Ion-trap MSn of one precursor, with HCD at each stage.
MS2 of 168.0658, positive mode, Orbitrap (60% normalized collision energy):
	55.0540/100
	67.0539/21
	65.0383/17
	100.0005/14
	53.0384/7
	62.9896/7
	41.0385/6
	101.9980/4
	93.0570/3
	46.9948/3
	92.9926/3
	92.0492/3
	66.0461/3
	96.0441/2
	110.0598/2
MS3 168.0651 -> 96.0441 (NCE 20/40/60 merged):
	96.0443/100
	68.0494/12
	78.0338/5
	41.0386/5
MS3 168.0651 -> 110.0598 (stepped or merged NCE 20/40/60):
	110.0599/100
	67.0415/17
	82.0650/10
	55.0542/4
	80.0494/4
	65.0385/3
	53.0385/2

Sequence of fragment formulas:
C8H10NO3+ -(C3H4O2)-> C5H6NO+
C8H10NO3+ -(C2H2O2)-> C6H8NO+
Precursor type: [M+H]+
MolecularFormula: C8H9NO3
Inferred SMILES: O=C(O)c1coc(CC2CC2)n1
